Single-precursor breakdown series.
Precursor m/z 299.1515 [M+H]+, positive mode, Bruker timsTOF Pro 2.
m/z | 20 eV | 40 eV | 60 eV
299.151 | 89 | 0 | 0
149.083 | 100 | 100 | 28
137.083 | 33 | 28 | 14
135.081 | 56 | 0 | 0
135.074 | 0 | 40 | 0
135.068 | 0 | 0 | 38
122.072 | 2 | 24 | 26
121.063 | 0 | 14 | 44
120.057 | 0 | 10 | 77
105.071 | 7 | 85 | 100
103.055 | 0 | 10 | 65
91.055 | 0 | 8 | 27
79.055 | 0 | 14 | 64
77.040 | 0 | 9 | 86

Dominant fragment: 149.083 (C7H9N4+) at low energy, 105.071 (C8H9+) at high energy.
FRAGMENTS	149.083 C7H9N4+, 137.083 C6H9N4+, 135.081 C9H11O+, 135.068 C6H7N4+, 122.072 C6H8N3+, 120.057 C6H6N3+, 105.071 C8H9+, 103.055 C8H7+
FORMULA	C16H18N4O2
SMILES	Cc1cc(C)cc(OCC(=O)Nc2c(C#N)c(C)nn2C)c1
